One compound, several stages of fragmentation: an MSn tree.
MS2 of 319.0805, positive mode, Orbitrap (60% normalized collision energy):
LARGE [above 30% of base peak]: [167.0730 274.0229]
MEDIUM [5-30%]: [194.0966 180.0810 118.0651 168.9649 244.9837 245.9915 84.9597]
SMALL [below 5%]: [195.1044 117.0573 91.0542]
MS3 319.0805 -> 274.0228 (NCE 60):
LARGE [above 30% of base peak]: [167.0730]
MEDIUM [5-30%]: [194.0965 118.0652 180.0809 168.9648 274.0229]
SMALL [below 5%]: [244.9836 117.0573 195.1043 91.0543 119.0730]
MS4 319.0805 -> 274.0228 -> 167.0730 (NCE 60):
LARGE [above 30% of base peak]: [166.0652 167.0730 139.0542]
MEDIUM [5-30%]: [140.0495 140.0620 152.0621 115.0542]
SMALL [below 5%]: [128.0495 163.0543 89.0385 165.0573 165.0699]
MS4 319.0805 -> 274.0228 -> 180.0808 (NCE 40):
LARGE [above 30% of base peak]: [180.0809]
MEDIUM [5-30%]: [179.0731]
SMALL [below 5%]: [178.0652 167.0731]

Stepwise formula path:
C16H20BrN2+ -(C2H7N)-> C14H13BrN+ -(C2H4Br)-> C12H9N+
C16H20BrN2+ -(C2H7N)-> C14H13BrN+ -(CH3Br)-> C13H10N+
adduct	[M+H]+
formula	C16H19BrN2
smiles	CN(C)CCC(c1ccc(Br)cc1)c1ccccn1
name	Brompheniramine
